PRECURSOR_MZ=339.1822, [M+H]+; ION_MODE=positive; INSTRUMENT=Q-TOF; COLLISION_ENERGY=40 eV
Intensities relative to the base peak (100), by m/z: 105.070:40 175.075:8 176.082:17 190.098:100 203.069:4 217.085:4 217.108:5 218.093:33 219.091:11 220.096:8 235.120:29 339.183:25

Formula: C19H22N4O2
Smiles: Cc1nc2c(c(C)c1CC(=O)NC(C)c1ccccc1)c(=O)[nH]n2C
Name: N-(1-phenylethyl)-2-{1,4,6-trimethyl-3-oxo-1H,2H,3H-pyrazolo[3,4-b]pyridin-5-yl}acetamide
